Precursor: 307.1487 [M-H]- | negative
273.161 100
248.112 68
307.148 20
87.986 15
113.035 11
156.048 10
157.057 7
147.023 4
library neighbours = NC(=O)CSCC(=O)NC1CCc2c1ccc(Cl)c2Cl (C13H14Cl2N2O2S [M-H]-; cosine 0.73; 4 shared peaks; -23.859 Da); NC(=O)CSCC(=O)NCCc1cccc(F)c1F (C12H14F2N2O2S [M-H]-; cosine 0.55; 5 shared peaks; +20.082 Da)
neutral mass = 308.1558
candidate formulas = C16H24N2O2S (+0.4 ppm), C9H24N8S2 (-1.8 ppm), C17H25O3P (+6.0 ppm); 27 CHNOPSFCl formulas within 10 ppm
formula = C16H24N2O2S
fragments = 248.112 C14H18NOS-, 157.057 C7H11NOS-, 156.048 C7H10NOS-, 147.023 C4H7N2O2S-, 87.986 C2H2NOS-
smiles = CC(C)(C)C(Cc1ccccc1)NC(=O)CSCC(N)=O
instrument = Bruker timsTOF Pro 2
collision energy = 20 eV
ccs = 174.2
